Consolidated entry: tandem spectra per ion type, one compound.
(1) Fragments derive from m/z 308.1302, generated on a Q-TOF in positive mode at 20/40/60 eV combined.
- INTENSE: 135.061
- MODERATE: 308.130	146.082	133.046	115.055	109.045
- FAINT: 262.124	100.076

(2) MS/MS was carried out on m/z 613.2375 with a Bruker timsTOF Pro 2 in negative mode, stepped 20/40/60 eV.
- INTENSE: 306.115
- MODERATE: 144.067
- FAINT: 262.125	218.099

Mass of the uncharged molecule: 307.1229 from 308.1302 as [M+H]+; 307.1224 from 613.2375 as [2M-H]-.
formula: C16H18FNO4
fragments: from the [M+H]+ precursor, 146.082 C6H12NO3+, 135.061 C9H8F+, 133.046 C9H6F+, 115.055 C9H7+, 109.045 C7H6F+
smiles: CC1CN(C(=O)C2CCc3cc(F)ccc32)CC(C(=O)O)O1
name: rac-(2R,6R)-4-(5-fluoro-2,3-dihydro-1H-indene-1-carbonyl)-6-methylmorpholine-2-carboxylic acid
